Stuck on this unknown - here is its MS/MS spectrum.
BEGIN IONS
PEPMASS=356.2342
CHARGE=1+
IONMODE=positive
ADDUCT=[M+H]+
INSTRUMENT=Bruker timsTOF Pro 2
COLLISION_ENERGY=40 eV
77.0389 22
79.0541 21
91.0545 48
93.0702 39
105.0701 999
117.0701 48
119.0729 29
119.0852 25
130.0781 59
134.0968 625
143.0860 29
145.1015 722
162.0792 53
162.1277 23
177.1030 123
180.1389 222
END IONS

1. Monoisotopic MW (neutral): 355.2260
2. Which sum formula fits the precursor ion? C21H30N3O2+
3. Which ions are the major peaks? 180.1389 C11H18NO+; 177.1030 C10H13N2O+; 145.1015 C11H13+; 134.0968 C9H12N+; 105.0701 C8H9+
4. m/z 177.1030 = C10H13N2O+
5. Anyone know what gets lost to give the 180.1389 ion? C10H12N2O
6. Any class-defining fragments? 91.0545 = benzyl/tropylium
7. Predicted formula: C21H29N3O2
8. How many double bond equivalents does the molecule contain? 9
9. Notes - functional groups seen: alcohol, aniline nitrogen, urea, benzene ring
10. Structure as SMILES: Cc1ccc(CC(CO)CNC(=O)NCc2cccc(N(C)C)c2)cc1
